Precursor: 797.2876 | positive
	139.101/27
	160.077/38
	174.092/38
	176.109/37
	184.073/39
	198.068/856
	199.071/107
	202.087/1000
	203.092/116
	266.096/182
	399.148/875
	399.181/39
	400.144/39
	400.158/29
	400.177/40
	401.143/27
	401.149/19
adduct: [2M+H]+
formula: C22H23ClN2O3
rdbe: 12
groups: amide; lactam; benzene ring; pyrrolidine; aryl chloride
smiles: O=C1Cc2cc(CCCC(=O)N3CCC(Oc4cccc(Cl)c4)C3)ccc2N1
instrument: Bruker timsTOF Pro 2
collision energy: 60 eV
ccs: 266.2
